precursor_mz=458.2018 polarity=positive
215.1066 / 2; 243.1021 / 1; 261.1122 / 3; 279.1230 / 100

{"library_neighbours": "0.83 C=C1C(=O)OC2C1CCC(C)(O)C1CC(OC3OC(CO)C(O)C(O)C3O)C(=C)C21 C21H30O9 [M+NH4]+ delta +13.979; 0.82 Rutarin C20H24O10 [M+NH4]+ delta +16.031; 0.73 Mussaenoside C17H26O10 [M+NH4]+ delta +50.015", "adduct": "[M+NH4]+", "formula": "C21H28O10", "class": "Organooxygen compounds / Carbohydrates and carbohydrate conjugates", "np_class": "Terpenoids > Sesquiterpenoids", "groups": "lactone; ketone; alcohol; glycoside", "smiles": "CC1=C2C(=O)C=C(COC3OC(CO)C(O)C(O)C3O)C2C2OC(=O)C(C)C2C(O)C1", "name": "Cichorioside B", "main_family": "Asteraceae", "instrument": "Orbitrap ID-X", "collision_energy": "NCE 15%"}
